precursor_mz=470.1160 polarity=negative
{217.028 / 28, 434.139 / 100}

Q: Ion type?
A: [M+Cl]-
Q: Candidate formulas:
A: C20H25N3O6S (+0.4 ppm), C17H26FN3O7S (-2.2 ppm), C17H22F4N5O2P (+4.3 ppm); 96 CHNOPSFCl formulas within 5 ppm
Q: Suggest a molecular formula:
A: C20H25N3O6S
Q: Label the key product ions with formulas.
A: 434.139 C20H24N3O6S-
Q: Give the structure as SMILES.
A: Cc1oc(C)c(S(N)(=O)=O)c1C(=O)NCC(C(=O)N1CCOCC1)c1ccccc1
Q: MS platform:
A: Orbitrap ID-X
Q: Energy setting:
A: NCE 15
